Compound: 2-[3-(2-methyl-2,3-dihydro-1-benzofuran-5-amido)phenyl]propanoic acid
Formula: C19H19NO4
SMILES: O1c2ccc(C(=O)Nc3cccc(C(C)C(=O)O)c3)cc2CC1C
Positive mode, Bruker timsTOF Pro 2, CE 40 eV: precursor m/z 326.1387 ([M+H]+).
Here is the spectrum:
161.061:100[C10H9O2+] 146.061:7[C9H8NO+] 159.045:5[C10H7O2+] 280.134:4[C18H18NO2+] 128.050:4[C9H6N+] 107.050:4[C7H7O+] 133.066:4[C9H9O+] 105.070:3[C8H9+]
CCS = 182.1
